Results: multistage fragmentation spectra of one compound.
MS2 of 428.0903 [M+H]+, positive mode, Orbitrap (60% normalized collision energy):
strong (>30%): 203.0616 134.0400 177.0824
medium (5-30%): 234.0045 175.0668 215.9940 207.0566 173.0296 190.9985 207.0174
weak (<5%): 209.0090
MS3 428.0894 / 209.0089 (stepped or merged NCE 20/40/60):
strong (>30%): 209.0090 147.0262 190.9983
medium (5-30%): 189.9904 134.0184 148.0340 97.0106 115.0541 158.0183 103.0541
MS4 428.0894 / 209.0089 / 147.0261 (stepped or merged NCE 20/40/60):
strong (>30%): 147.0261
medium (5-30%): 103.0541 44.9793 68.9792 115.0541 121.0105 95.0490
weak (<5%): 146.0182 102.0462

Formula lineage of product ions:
C21H19FN3O2S2+, minus C11H10FN3O gives C10H9OS2+, minus CH2OS gives C9H7S+
Question: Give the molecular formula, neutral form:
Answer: C21H18FN3O2S2
Question: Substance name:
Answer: N-(2-{[2,2'-bithiophene]-5-yl}-2-hydroxyethyl)-3-(4-fluorophenyl)-1-methyl-1H-pyrazole-5-carboxamide
Question: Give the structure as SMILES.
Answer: Cn1nc(-c2ccc(F)cc2)cc1C(=O)NCC(O)c1ccc(-c2cccs2)s1
